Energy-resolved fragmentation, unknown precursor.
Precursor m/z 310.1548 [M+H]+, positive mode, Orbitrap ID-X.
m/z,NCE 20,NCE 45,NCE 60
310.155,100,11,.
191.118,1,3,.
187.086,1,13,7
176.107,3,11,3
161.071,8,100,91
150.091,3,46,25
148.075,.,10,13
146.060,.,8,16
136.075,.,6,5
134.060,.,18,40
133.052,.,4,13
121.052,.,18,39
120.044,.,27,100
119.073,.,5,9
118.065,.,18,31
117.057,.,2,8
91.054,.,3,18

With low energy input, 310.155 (C18H20N3O2+) is the prominent product ion; with high energy input, 120.044 (C7H6NO+) is.
FRAGMENTS: 187.086 C11H11N2O+, 176.107 C11H14NO+, 161.071 C9H9N2O+, 150.091 C9H12NO+, 148.075 C9H10NO+, 146.060 C9H8NO+, 134.060 C8H8NO+, 133.052 C8H7NO+
FORMULA: C18H19N3O2
SMILES: c1ccc2oc(N3CCN(c4ccccc4OC)CC3)nc2c1
